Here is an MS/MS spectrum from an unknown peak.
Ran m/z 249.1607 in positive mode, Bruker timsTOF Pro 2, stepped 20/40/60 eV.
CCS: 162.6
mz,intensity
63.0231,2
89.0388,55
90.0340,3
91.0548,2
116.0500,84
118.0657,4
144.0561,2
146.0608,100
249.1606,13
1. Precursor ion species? [M+H]+
2. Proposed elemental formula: C14H20N2O2
3. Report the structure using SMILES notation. COc1cc(C#N)ccc1CNC(CO)C(C)C
